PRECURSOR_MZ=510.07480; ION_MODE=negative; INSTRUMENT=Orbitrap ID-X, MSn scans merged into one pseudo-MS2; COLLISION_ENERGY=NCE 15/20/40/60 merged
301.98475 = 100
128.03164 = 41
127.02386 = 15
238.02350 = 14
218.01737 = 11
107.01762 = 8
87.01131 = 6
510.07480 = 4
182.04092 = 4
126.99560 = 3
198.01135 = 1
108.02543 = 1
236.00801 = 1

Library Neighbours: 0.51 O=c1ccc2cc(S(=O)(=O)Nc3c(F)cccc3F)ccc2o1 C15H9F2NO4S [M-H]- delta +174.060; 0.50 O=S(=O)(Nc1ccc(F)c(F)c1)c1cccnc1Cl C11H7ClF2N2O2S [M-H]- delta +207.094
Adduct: [M-H]-
Formula: C24H21ClF3NO4S
Fragments: 128.03164 C6H4F2N-
Class: Sulfanilides
Groups: carboxylic acid, aniline nitrogen, sulfonamide, benzene ring, aryl fluoride, aryl chloride
Smiles: CC(c1ccc(F)cc1CCCC(=O)O)N(c1cc(F)ccc1F)S(=O)(=O)c1ccc(Cl)cc1
